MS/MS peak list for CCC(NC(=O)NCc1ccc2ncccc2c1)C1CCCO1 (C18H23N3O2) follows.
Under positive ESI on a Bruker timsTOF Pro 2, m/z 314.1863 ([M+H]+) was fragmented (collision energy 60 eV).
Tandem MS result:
HIGH (over 30%) at m/z 143.073 185.071.
MID (5 to 30%) at m/z 130.065 142.066 157.076.
LOW (up to 5%) at m/z 115.055 129.058 158.084 159.092.
CCS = 183.5
